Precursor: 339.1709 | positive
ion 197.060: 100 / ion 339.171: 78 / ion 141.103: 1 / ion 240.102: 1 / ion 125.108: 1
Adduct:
[M+H]+
Formulas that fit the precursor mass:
C20H22N2O3 (+1.7 ppm), C18H24F2N2S (+2.4 ppm), C10H23ClF4N6 (+8.1 ppm); 44 CHNOPSFCl formulas within 10 ppm
Which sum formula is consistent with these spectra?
C20H22N2O3
Peak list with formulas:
197.060 C13H9O2+
Tentative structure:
O=C(c1ccccc1Oc1ccccc1)N1CCN2CC(O)CC2C1
Instrument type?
Bruker timsTOF Pro 2
CE:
20 eV
CCS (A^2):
176.5
